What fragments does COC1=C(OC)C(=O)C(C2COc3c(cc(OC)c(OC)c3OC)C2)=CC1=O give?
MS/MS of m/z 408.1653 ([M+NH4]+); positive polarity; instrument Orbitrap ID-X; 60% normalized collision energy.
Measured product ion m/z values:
strong (>30%): 67.0541 [C5H7+] 107.0490 [C7H7O+] 109.0646 [C7H9O+] 109.1010 135.0440 [C8H7O2+] 136.0518 [C8H8O2+] 137.0597 [C8H9O2+] 140.0467 [C7H8O3+] 154.0623 [C8H10O3+] 163.0390 [C9H7O3+] 169.0861 [C9H13O3+] 182.0577 [C9H10O4+] 183.0653 [C9H11O4+] 197.0810 [C10H13O4+]
medium (5-30%): 79.0540 [C6H7+] 95.0489 [C6H7O+] 111.0439 [C6H7O2+] 139.0390 [C7H7O3+] 167.0341 [C8H7O4+] 168.0419 [C8H8O4+]
